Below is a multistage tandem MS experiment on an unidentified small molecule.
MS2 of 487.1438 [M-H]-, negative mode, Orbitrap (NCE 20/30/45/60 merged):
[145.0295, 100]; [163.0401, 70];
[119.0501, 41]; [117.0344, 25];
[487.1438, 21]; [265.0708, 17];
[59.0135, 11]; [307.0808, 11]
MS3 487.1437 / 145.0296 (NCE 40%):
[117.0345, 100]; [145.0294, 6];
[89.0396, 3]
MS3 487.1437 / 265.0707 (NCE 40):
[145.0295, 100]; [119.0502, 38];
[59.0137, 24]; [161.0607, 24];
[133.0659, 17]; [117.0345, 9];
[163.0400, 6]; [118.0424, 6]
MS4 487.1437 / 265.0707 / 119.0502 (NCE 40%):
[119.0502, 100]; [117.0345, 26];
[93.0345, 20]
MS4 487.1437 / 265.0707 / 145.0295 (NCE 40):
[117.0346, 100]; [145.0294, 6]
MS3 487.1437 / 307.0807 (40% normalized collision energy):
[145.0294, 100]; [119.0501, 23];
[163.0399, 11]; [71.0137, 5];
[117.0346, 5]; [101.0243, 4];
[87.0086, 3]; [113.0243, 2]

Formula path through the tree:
C21H27O13-, minus C12H22O11 gives C9H5O2-
C21H27O13-, minus C8H14O7 gives C13H13O6-, minus C5H6O5 gives C8H7O-
C21H27O13-, minus C8H14O7 gives C13H13O6-, minus C4H8O4 gives C9H5O2-
C21H27O13-, minus C6H12O6 gives C15H15O7-
Q: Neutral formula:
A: C21H28O13
Q: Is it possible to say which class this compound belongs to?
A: Cinnamic acids and derivatives / Hydroxycinnamic acids and derivatives
Q: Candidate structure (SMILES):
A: O=C(C=Cc1ccc(O)cc1)OCC1OC(OC2(CO)OC(CO)C(O)C2O)C(O)C(O)C1O
